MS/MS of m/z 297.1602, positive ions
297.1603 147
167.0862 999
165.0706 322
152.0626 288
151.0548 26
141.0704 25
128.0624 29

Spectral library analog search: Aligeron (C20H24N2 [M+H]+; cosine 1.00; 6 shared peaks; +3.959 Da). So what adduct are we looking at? [M+H]+. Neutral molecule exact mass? 296.1525. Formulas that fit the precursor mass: C11H20N8S (-0.8 ppm), C18H20N2O2 (+1.5 ppm), C15H24N2O2S (-9.9 ppm); 25 CHNOPSFCl formulas within 10 ppm. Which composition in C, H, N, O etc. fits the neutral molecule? C18H20N2O2. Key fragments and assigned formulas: 167.0862 C13H11+, 165.0706 C13H9+, 152.0626 C12H8+. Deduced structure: NC(=O)C1CN(Cc2cccc(-c3ccccc3)c2)CCO1. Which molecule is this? 4-({[1,1'-biphenyl]-3-yl}methyl)morpholine-2-carboxamide. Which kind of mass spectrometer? Bruker timsTOF Pro 2. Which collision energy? stepped 20/40/60 eV. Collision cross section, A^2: 177.6.
